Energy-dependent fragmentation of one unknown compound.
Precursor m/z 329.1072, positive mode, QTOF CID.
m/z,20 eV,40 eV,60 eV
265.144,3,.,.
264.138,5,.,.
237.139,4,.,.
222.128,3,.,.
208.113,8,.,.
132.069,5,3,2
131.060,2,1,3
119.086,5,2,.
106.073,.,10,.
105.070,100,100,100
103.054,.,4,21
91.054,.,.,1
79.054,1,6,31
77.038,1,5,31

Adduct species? [M+H]+
Note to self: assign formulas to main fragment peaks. 105.070 C8H9+, 103.054 C8H7+, 79.054 C6H7+, 77.038 C6H5+
What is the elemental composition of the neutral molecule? C16H16N4O2S
Resolved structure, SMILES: Cc1ccc(CS(=O)(=O)Cc2nnnn2-c2ccccc2)cc1
